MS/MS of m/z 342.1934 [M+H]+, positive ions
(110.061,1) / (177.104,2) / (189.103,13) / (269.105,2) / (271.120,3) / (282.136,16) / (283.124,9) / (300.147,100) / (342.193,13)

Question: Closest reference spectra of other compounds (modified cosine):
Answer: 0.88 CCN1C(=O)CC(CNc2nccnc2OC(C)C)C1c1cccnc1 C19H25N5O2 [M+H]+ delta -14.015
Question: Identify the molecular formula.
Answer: C18H23N5O2
Question: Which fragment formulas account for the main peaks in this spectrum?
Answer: 300.147 C15H18N5O2+; 282.136 C15H16N5O+; 189.103 C11H13N2O+
Question: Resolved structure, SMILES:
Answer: n1ccc(C2C(CNc3nccnc3OC(C)C)CC(=O)N2C)cc1
Question: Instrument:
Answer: Bruker timsTOF Pro 2
Question: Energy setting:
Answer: 20 eV
Question: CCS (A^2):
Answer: 187.5
